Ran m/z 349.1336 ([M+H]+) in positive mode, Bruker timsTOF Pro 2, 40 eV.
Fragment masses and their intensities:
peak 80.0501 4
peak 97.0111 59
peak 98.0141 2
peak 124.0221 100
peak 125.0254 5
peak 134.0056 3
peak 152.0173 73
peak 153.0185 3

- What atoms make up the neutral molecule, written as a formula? C16H20N4O3S
- What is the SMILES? CC(C)c1nnc(C2COCCN2C(=O)c2scnc2C2CC2)o1
